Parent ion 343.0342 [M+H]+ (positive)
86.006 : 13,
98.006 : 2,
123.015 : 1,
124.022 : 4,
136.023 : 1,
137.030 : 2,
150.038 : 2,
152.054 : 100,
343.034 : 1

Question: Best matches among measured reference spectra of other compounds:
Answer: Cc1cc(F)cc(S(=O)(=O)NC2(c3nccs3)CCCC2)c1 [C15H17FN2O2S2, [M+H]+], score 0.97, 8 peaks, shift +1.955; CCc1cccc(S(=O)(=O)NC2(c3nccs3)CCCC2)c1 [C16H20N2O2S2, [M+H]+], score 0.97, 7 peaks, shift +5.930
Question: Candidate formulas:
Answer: C14H15ClN2O2S2 (+1.7 ppm), C11H7F5N2O5 (-1.7 ppm), C17H5F3N2O3 (+5.0 ppm), C14H10Cl2F2N4 (+5.5 ppm), C12H3F5N6O (-5.6 ppm); 141 CHNOPSFCl formulas within 10 ppm
Question: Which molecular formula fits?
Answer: C14H15ClN2O2S2
Question: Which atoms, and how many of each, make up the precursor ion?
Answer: C14H16ClN2O2S2+
Question: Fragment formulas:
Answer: 152.054 C8H10NS+, 124.022 C6H6NS+, 86.006 C3H4NS+
Question: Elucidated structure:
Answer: O=S(=O)(NC1(c2nccs2)CCCC1)c1ccc(Cl)cc1
Question: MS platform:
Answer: Bruker timsTOF Pro 2
Question: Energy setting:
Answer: 20/40/60 eV combined
Question: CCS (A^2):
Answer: 171.7
